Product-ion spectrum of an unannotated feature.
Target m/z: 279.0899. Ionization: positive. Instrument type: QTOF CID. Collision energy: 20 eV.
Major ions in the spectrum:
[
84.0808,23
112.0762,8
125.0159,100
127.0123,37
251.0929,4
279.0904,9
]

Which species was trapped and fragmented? [M+H-NH3]+
Best-matching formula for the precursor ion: C14H16ClN2O2+
Which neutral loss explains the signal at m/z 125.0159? C7H10N2O2
What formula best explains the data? C14H18ClN3O2
Candidate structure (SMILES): NC(=O)N1CCCC(C(=O)NCc2ccccc2Cl)C1
